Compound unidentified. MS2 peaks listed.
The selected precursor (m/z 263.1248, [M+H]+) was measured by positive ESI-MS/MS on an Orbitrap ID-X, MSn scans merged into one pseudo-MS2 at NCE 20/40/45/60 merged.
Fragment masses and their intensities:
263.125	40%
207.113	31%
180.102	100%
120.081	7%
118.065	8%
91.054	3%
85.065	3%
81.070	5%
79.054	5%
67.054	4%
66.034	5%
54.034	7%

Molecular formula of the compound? C11H14N6O2
Identify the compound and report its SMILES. O=C(O)CC1CCCN(c2ccc3nnnn3n2)C1
